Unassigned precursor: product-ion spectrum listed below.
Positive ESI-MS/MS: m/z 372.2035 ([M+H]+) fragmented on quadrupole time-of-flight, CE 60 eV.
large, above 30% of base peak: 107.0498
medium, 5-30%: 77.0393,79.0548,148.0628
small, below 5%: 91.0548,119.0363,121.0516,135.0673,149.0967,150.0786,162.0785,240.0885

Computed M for [M+H]+: 372.2035 - 1.0073 = 371.1962
Exam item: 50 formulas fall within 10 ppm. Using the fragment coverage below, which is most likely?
C19H25N5O3 +1.3 ppm, 100%
C17H30N3O4P -3.2 ppm, 100%
C18H30ClN3O3 -3.6 ppm, 100%
Equal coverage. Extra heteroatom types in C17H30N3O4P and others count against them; C19H25N5O3 stands (+1.3 ppm, RDBE 10).
Consistent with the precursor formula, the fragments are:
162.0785 C7H8N5+, loss of C12H18O3
150.0786 C6H8N5+, loss of C13H18O3
148.0628 C6H6N5+, loss of C13H20O3
107.0498 C7H7O+, loss of C12H19N5O2
79.0548 C6H7+, loss of C13H19N5O3
77.0393 C6H5+, loss of C13H21N5O3; phenyl
Substructures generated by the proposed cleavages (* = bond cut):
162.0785 *CN(C)c1ncnc2c1ncn2*
150.0786 *N(C)c1ncnc2c1ncn2*
148.0628 *N(C)c1ncnc2c1ncn2*
107.0498 *Cc1cccc(O*)c1
Identified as 2-{6-[methyl({[3-(propan-2-yloxy)phenyl]methyl})amino]-9H-purin-9-yl}propane-1,3-diol (C19H25N5O3); SMILES: c12ncn(C(CO)CO)c1ncnc2N(C)Cc1cccc(OC(C)C)c1
